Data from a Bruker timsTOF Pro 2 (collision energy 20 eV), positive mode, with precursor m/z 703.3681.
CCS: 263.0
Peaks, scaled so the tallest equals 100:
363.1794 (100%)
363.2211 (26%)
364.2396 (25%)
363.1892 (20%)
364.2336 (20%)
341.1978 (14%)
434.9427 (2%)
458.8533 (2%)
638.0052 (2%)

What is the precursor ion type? [2M+Na]+. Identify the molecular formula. C19H24N4O2. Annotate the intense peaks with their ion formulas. 363.1794 C19H24N4NaO2+. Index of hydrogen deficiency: 10.
